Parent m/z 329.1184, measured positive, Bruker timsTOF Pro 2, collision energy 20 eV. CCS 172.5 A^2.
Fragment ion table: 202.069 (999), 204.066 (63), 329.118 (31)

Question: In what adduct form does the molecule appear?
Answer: [M+H]+
Question: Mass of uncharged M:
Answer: 328.1106
Question: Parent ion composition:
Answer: C15H17N6OS+
Question: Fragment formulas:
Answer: 202.069 C12H12NS+
Question: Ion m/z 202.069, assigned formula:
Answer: C12H12NS+
Question: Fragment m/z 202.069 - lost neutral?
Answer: C3H5N5O
Question: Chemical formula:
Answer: C15H16N6OS
Question: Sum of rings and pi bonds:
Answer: 11
Question: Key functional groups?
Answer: amide, benzene ring, thiazole
Question: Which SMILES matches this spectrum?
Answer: c1(-c2ccccc2)nc(C)c(C(C)NC(=O)Cn2cnnn2)s1
